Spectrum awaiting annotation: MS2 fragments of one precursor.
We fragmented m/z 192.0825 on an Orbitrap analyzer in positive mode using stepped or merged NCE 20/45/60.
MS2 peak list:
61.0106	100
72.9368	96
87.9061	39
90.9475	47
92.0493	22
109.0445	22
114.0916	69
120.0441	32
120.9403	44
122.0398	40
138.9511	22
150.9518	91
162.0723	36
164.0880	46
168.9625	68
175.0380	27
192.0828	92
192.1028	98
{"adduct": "[M+H-H2O]+", "formula": "C11H12FNO2", "smiles": "O=C(O)C1CCN(c2ccccc2F)C1"}
